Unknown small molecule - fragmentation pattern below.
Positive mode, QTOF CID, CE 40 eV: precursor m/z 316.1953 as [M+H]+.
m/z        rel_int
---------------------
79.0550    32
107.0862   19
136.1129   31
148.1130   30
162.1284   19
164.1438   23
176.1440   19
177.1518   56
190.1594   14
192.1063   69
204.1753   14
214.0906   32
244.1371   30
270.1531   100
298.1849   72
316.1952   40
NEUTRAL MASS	315.1868
PRECURSOR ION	C16H30NO3S+
FRAGMENTS	298.1849 C16H28NO2S+, 270.1531 C14H24NO2S+, 192.1063 C8H18NO2S+
NEUTRAL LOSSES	H2O (water) to 298.1849
FORMULA	C16H29NO3S
GROUPS	tertiary amine, morpholine
SMILES	CCS(=O)(=O)CCN1CC(C)(C)OC2(CC3CCC2C3)C1
